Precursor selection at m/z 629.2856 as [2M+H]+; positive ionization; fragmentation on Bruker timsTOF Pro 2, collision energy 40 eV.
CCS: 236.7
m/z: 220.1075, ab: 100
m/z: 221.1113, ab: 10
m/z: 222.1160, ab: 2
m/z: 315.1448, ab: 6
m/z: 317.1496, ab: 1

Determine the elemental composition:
C16H18N4O3
Structural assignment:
COC1CC(COc2cccnc2)N(C(=O)c2ccnnc2)C1
Identity:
4-[(2S,4R)-4-methoxy-2-[(pyridin-3-yloxy)methyl]pyrrolidine-1-carbonyl]pyridazine
